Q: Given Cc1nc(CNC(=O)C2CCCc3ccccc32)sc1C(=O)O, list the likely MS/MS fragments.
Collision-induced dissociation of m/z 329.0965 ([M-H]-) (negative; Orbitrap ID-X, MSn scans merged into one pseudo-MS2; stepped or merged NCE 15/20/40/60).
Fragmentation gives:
ProductMz,abundance,label
41.9983,3,CNO-
52.0191,7,C3H2N-
70.9958,100,
98.0070,21,C4H4NS-
131.0867,2,C10H11-
153.0128,18,C6H5N2OS-
213.1029,19,
285.1063,94,C16H17N2OS-
329.0963,5,C17H17N2O3S-
